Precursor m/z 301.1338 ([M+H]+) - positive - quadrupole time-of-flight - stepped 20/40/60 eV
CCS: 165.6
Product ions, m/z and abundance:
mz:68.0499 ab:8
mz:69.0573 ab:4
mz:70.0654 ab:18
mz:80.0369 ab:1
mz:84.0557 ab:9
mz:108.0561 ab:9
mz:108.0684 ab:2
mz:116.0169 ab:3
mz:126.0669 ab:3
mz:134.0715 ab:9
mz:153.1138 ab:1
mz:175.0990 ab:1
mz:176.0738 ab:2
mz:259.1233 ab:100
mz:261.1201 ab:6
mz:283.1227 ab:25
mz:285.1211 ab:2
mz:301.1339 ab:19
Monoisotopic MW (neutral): 300.1256. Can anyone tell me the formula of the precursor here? C12H21N4O3S+. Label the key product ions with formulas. 283.1227 C12H19N4O2S+; 259.1233 C10H19N4O2S+; 134.0715 C7H8N3+; 108.0561 C5H6N3+; 84.0557 C3H6N3+; 70.0654 C4H8N+; 69.0573 C4H7N+; 68.0499 C4H6N+. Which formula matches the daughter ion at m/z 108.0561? C5H6N3+. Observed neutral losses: H2O (water) to 283.1227, C2H2O (ketene) to 259.1233. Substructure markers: 70.0654 = pyrrolinium (proline/pyrrolidine immonium). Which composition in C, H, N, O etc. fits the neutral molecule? C12H20N4O3S. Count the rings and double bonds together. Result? 5. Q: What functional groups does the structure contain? amide; sulfonamide; pyrrolidine; pyrazole. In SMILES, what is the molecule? CCCS(=O)(=O)N1CCC(n2ccc(NC(C)=O)n2)C1.
